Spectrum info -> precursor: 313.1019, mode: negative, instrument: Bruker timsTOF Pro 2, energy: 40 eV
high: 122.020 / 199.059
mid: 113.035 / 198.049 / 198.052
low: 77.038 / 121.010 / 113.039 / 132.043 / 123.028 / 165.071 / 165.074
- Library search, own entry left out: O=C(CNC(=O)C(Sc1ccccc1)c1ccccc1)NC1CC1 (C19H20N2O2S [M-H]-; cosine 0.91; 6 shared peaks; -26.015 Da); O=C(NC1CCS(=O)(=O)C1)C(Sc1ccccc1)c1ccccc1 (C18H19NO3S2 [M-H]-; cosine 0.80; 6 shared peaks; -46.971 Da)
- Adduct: [M-H]-
- Theoretical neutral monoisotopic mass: 314.1089
- Formula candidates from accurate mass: C11H17F3N2O5 (+0.7 ppm), C17H18N2O2S (+0.9 ppm), C14H19FN2O3S (-2.8 ppm), C15H23O3PS (-4.4 ppm), C13H14N8S (+9.4 ppm); 53 CHNOPSFCl formulas within 10 ppm
- Anyone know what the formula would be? C17H18N2O2S
- For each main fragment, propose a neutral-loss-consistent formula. 199.059 C13H11S-; 122.020 C7H6S-; 121.010 C7H5S-; 113.035 C4H5N2O2-; 77.038 C6H5-
- double_bond_equivalents: 10
- Proposed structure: CC(NC(=O)C(Sc1ccccc1)c1ccccc1)C(N)=O
